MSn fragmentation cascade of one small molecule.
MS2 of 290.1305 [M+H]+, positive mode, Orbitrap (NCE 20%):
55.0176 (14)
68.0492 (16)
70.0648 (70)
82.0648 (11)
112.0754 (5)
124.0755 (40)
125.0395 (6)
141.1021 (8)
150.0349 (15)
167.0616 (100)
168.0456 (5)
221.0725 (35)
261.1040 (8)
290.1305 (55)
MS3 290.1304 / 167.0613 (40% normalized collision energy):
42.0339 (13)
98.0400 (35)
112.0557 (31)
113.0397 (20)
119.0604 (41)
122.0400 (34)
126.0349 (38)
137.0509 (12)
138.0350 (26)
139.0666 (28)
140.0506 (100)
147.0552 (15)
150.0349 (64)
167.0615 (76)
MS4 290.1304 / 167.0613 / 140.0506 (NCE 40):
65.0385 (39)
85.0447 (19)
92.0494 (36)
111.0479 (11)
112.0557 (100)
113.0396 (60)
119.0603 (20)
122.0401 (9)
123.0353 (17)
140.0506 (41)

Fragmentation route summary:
C15H17FN3O2+, minus C7H9NO gives C8H8FN2O+, minus CHN gives C7H7FNO+
Proposed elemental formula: C15H16FN3O2. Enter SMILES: Fc1ccc(OCc2noc(C3CC34CCNC4)n2)cc1.
